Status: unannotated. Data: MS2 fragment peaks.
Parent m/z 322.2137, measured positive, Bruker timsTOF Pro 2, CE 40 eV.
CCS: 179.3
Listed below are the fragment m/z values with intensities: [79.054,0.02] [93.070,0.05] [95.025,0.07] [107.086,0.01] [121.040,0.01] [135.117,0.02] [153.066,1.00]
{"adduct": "[M+H]+", "neutral_mass": "321.2052", "fragments": "153.066 C7H9N2O2+, 95.025 C4H3N2O+, 93.070 C7H9+", "formula": "C17H27N3O3", "smiles": "COCCn1ccc(C(=O)N2CCCC2C2CCCCC2O)n1"}
